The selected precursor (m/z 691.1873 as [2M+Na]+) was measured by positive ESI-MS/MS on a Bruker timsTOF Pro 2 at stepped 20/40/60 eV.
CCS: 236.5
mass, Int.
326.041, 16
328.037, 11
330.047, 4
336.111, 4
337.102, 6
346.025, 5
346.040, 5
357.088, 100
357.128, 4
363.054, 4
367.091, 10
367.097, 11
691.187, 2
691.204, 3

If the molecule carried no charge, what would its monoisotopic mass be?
334.0987
Molecular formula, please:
C16H18N2O4S
Ion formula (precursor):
C32H36N4NaO8S2+
Assigned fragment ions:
357.088 C16H18N2NaO4S+
